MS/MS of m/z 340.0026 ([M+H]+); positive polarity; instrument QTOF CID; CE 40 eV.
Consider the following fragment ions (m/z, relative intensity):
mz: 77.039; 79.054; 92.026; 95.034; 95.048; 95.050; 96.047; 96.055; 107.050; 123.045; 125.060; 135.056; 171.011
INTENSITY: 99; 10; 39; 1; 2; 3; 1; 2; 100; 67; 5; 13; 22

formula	C10H8F3N3O3S2
smiles	COc1ccc(S(=O)(=O)Nc2nnc(C(F)(F)F)s2)cc1
name	4-methoxy-N-[5-(trifluoromethyl)-1,3,4-thiadiazol-2-yl]benzene-1-sulfonamide
